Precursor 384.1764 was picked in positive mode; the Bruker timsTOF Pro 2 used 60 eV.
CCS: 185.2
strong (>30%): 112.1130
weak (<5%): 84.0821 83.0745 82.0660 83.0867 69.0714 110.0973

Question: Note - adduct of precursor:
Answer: [M+H]+
Question: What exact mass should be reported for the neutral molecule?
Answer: 383.1679
Question: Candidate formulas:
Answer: C16H31FNO4PS (-1.1 ppm), C18H26FN3O3S (+3.2 ppm), C13H26F5N3O2S (+6.6 ppm), C10H25ClF3N7O3 (+8.3 ppm), C17H26ClN5O3 (-8.6 ppm); 75 CHNOPSFCl formulas within 10 ppm
Question: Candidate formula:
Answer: C18H26FN3O3S
Question: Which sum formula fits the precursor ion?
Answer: C18H27FN3O3S+
Question: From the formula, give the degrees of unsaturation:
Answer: 7
Question: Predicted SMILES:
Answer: CC1CCCN(CC(=O)N2CCN(S(=O)(=O)c3ccccc3F)CC2)C1
